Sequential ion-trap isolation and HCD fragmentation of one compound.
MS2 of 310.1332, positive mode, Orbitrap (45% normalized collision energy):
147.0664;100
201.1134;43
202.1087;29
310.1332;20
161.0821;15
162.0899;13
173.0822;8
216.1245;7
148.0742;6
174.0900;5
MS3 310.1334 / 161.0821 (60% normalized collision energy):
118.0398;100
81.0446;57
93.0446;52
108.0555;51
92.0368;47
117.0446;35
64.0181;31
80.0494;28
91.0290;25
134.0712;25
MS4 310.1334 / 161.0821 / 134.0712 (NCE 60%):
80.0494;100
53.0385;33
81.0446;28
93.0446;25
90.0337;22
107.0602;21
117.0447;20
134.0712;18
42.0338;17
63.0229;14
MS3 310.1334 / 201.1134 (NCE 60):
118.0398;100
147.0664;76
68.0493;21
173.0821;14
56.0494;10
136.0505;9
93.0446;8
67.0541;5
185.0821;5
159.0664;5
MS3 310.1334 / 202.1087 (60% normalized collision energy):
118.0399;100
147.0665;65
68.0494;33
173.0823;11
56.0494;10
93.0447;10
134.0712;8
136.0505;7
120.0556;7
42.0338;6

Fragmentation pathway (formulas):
C13H20N5O2S+, minus C5H11NO2S gives C8H9N4+, minus CHN gives C7H8N3+
C13H20N5O2S+, minus C2H7NO2S gives C11H13N4+
C13H20N5O2S+, minus C3H8O2S gives C10H12N5+
Adduct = [M+H]+
Formula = C13H19N5O2S
Name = N-methyl-N-(1-{7H-pyrrolo[2,3-d]pyrimidin-4-yl}piperidin-4-yl)methanesulfonamide
Smiles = CN(C1CCN(c2ncnc3[nH]ccc23)CC1)S(C)(=O)=O
